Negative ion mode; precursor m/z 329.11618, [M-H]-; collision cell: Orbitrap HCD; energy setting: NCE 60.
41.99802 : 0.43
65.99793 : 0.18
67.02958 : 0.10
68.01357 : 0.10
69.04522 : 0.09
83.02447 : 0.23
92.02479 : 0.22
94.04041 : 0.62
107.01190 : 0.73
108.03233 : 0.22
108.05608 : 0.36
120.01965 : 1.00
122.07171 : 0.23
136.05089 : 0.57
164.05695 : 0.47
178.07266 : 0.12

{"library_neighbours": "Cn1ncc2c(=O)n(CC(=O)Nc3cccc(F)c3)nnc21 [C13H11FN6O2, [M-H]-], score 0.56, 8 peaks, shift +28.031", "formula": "C15H15FN6O2", "fragments": "178.07266 C7H8N5O-; 164.05695 C6H6N5O-; 41.99802 CNO-", "diagnostic_ions": "41.99802 = cyanate", "smiles": "CCn1nnc2c(=O)n(CC(=O)NCc3ccc(F)cc3)cnc21"}
